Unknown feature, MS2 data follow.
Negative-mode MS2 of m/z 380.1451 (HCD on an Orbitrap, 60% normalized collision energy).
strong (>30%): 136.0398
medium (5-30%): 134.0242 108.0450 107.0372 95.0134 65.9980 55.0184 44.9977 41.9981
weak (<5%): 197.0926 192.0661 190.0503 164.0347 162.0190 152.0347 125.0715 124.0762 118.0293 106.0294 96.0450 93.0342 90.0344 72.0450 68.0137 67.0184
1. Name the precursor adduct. [M+HCOO]-
2. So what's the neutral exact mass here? 335.1481
3. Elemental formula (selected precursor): C17H22N3O7-
4. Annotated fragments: 136.0398 C7H6NO2-; 134.0242 C7H4NO2-; 108.0450 C6H6NO-; 55.0184 C3H3O-; 44.9977 CHO2-
5. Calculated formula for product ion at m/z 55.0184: C3H3O-
6. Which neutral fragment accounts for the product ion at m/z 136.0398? C10H16N2O5
7. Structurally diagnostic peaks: 41.9981 = cyanate
8. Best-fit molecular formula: C16H21N3O5
9. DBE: 8
10. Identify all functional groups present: amide, alcohol, tertiary amine, benzene ring, piperidine
11. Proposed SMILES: OC1(C(N)=O)CCCN(C(C)C(=O)Nc2ccc3c(c2)OCO3)C1
